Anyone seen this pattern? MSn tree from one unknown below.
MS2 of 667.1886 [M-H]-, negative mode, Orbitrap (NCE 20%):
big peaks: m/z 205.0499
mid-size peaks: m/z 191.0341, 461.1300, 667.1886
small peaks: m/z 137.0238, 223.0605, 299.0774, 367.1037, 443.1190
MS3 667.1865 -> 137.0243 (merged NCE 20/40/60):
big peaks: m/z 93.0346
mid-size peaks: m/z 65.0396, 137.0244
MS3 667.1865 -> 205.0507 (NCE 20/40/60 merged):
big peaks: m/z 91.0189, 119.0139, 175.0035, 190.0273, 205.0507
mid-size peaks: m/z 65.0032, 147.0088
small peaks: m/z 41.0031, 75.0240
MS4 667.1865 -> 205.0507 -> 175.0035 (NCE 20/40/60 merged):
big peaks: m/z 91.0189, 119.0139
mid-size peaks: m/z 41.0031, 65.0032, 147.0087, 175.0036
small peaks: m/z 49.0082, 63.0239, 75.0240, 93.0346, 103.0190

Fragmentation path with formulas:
C30H35O17- -(C23H30O14)-> C7H5O3-
C30H35O17- -(C19H26O13)-> C11H9O4- -(C2H6)-> C9H3O4-
Question: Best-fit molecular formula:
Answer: C30H36O17
Question: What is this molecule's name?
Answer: Tenuifoliside B
Question: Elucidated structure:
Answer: c1c(C=CC(=O)OC2C(O)C(CO)OC2(CO)OC2OC(COC(=O)c3ccc(O)cc3)C(O)C(O)C2O)cc(OC)c(O)c1OC
